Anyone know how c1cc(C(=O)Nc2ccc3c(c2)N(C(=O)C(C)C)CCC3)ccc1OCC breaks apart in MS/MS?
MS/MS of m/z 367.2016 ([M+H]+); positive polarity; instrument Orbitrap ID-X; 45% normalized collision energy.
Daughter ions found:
strong (>30%): 149.059 [C9H9O2+] 175.086 [C10H11N2O+] 297.159 [C18H21N2O2+]
medium (5-30%): 95.049 [C6H7O+] 121.028 [C7H5O2+] 132.081 [C9H10N+] 150.091 245.128 [C14H17N2O2+] 349.190 [C22H25N2O2+]
weak (<5%): 123.080 [C8H11O+] 147.055 147.092 [C9H11N2+] 267.080 279.149 [C18H19N2O+] 367.200 [C22H27N2O3+]
